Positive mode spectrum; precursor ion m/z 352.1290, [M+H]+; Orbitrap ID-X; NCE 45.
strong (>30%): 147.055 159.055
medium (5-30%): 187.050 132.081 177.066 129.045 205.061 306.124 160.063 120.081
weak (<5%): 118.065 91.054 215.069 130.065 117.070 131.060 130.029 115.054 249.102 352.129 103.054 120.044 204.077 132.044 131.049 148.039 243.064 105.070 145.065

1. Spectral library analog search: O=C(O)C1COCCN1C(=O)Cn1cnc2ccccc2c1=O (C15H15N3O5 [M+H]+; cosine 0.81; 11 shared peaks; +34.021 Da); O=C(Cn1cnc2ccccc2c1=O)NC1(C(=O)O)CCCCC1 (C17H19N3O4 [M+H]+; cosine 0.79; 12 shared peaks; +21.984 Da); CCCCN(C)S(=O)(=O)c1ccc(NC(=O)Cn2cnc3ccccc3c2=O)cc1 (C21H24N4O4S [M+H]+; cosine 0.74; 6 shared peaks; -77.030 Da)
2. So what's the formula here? C19H17N3O4
3. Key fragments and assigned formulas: 306.124 C18H16N3O2+; 187.050 C10H7N2O2+; 160.063 C9H8N2O+; 159.055 C9H7N2O+; 147.055 C8H7N2O+; 132.081 C9H10N+; 129.045 C8H5N2+; 120.081 C8H10N+
4. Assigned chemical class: Amino acids, peptides, and analogues
5. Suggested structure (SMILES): n1(CC(=O)NC(Cc2ccccc2)C(=O)O)cnc2ccccc2c1=O
